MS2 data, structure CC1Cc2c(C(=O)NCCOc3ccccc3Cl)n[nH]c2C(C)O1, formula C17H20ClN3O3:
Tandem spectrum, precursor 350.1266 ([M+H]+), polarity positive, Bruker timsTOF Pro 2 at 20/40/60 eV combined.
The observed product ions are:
Large (>30%) | 179.083 / 135.056 [C7H7N2O+] / 222.124 [C11H16N3O2+] / 350.127 [C17H21ClN3O3+]
Medium (5-30%) | 178.098 / 134.072 [C7H8N3+] / 332.117 [C17H19ClN3O2+]
Small (<5%) | 77.040 [C6H5+] / 155.027 [C8H8ClO+]
